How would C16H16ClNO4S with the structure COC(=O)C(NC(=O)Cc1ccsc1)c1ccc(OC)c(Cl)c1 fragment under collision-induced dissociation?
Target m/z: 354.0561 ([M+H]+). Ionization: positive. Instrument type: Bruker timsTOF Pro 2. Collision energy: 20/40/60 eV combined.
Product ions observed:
mz,intensity
185.0378,100
213.0296,92
112.1120,74
212.0404,47
109.0406,46
122.0710,45
258.0631,33
242.0412,33
183.0793,29
152.0190,28
184.0416,26
